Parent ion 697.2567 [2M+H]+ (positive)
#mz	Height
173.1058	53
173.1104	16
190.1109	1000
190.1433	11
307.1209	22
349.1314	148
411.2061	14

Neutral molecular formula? C16H20N4O3S. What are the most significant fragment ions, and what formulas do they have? 173.1058 C11H13N2+. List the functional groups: amide; aniline nitrogen; sulfonamide; benzene ring; pyrazole. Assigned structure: CCn1cc(S(=O)(=O)N2CCCc3cccc(NC(C)=O)c32)cn1. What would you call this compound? N-{1-[(1-ethyl-1H-pyrazol-4-yl)sulfonyl]-1,2,3,4-tetrahydroquinolin-8-yl}acetamide. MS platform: Bruker timsTOF Pro 2. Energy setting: 40 eV. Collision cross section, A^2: 261.0.
